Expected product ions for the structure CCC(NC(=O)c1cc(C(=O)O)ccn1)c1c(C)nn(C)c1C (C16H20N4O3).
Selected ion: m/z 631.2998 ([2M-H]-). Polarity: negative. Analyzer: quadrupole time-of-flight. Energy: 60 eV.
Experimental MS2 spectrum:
**intense (30-100%)** 121.0404 [C6H5N2O-]	271.1586 [C15H19N4O-]
**moderate (5-30%)** 122.0238 [C6H4NO2-]
**faint (0-5%)** 78.0353 [C5H4N-]	161.0717 [C9H9N2O-]
Ion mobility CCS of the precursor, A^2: 249.1
